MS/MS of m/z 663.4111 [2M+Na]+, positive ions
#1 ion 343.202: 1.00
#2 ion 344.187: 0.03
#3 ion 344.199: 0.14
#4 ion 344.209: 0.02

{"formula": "C18H28N2O3", "precursor_ion": "C36H56N4NaO6+", "instrument": "Bruker timsTOF Pro 2", "collision_energy": "20/40/60 eV combined", "ccs": "262.1"}
